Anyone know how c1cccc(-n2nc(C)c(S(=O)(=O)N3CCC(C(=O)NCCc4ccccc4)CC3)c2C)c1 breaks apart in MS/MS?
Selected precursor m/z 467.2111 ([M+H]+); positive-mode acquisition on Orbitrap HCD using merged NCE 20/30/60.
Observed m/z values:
-----
82.0647|25
105.0695|63
106.0647|12
118.0647|78
171.0915|14
173.1072|53
215.1542|13
235.0536|47
295.1113|100
318.1273|17
346.1218|16
467.2108|55
-----
